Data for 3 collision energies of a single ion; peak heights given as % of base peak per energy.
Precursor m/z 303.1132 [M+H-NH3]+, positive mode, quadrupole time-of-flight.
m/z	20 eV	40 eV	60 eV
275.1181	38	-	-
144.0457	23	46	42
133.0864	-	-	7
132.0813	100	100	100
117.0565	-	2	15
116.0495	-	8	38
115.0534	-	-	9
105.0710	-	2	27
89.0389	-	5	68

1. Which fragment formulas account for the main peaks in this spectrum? 275.1181 C18H15N2O+, 144.0457 C9H6NO+, 132.0813 C9H10N+, 116.0495 C8H6N+, 105.0710 C8H9+, 89.0389 C7H5+
2. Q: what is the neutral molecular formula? C19H17N3O2
3. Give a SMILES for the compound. NC(=O)C1c2ccccc2CCN1C(=O)c1cc2ccccc2[nH]1
